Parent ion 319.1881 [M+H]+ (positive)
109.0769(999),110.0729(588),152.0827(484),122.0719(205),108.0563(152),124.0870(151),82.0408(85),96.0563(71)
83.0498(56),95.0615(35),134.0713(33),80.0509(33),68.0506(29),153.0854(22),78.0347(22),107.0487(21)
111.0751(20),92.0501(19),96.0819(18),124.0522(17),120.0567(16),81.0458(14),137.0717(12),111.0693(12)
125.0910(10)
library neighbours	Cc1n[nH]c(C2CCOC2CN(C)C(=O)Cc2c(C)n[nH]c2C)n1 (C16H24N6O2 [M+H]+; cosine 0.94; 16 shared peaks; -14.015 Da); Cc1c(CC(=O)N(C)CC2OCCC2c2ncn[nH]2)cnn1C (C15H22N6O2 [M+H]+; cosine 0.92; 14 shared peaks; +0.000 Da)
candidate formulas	C15H22N6O2 (+1.3 ppm), C14H27ClN4O2 (-4.5 ppm), C14H26N2O6 (+5.5 ppm), C19H26O4 (-7.2 ppm), C15H27FN2O2S (+9.7 ppm); 24 CHNOPSFCl formulas within 10 ppm
formula	C15H22N6O2
fragments	152.0827 C7H10N3O+; 122.0719 C6H8N3+; 110.0729 C5H8N3+; 109.0769 C6H9N2+; 108.0563 C5H6N3+
smiles	Cc1n[nH]c(C)c1CC(=O)N(C)CC1OCCC1c1ncn[nH]1
name	2-(3,5-dimethyl-1H-pyrazol-4-yl)-N-methyl-N-{[(2S,3S)-3-(1H-1,2,4-triazol-5-yl)oxolan-2-yl]methyl}acetamide
instrument	Bruker timsTOF Pro 2
collision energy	60 eV
ccs	175.3
